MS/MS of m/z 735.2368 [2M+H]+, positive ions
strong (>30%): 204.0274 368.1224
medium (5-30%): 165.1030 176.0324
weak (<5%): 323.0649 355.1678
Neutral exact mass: 367.1144
From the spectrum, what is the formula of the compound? C17H16F3N3O3
What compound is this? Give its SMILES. CN(C)C(=O)c1ccc(NC(=O)COc2cccc(C(F)(F)F)n2)cc1
So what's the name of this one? N,N-dimethyl-4-(2-{[6-(trifluoromethyl)pyridin-2-yl]oxy}acetamido)benzamide
Instrument: Bruker timsTOF Pro 2
Energy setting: 40 eV
Collision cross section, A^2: 250.4
